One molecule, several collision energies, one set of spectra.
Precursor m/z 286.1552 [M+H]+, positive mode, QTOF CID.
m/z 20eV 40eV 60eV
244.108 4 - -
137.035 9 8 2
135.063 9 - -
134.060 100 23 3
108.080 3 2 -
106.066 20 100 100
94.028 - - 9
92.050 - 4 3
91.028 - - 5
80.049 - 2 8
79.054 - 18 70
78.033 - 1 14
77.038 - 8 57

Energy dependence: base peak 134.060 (C8H8NO+) at low CE -> 106.066 (C7H8N+) at high CE.
FRAGMENTS	134.060 C8H8NO+; 106.066 C7H8N+; 78.033 C5H4N+; 77.038 C6H5+
FORMULA	C16H19N3O2
SMILES	CC(C)Oc1ncccc1NC(=O)c1cccn1C1CC1
